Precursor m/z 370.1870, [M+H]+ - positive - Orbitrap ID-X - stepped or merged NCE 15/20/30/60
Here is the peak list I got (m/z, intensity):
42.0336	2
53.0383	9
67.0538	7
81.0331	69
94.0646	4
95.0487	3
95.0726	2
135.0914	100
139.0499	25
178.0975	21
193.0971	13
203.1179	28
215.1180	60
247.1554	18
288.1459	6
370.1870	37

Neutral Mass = 369.1801
Fragments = 288.1459 C14H18N5O2+, 215.1180 C13H15N2O+, 178.0975 C9H12N3O+, 139.0499 C6H7N2O2+, 135.0914 C8H11N2+, 94.0646 C6H8N+, 81.0331 C5H5O+, 53.0383 C4H5+
Formula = C19H23N5O3
Groups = amide, methoxy, furan, pyrazole
Smiles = COc1nn(C)cc1C(=O)N(Cc1ccco1)Cc1nn(C)c2c1CCC2
